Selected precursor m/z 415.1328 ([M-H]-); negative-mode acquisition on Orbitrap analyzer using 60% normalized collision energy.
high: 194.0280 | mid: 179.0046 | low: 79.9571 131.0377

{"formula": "C21H24N2O5S", "groups": "amide, sulfone, methoxy, benzene ring, indole", "smiles": "CCCn1cc(S(=O)(=O)CC(=O)Nc2ccc(OC)cc2OC)c2ccccc21"}
